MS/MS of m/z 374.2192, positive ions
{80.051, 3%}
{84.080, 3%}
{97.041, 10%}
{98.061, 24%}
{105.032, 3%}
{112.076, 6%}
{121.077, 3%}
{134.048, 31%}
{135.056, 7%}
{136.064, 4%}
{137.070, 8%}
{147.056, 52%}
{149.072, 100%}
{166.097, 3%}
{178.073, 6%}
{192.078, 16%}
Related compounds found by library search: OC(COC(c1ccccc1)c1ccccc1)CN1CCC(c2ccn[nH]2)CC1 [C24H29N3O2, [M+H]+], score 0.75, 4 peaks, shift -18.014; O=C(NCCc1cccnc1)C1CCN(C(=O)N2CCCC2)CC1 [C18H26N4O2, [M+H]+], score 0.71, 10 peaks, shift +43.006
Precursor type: [M+H]+
Formulas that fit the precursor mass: C19H27N5O3 (+1.4 ppm), C13H28N9O2P (+4.2 ppm), C18H31NO7 (+5.0 ppm); 43 CHNOPSFCl formulas within 10 ppm
Which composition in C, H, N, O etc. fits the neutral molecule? C19H27N5O3
Total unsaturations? 9
What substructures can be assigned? amide; urea; piperidine; pyrrolidine
What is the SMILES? C1CC(c2ccc(O)nn2)N(C(=O)C2CCN(C(=O)N3CCCC3)CC2)C1
Instrument: Bruker timsTOF Pro 2
Collision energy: 60 eV
CCS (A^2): 193.0
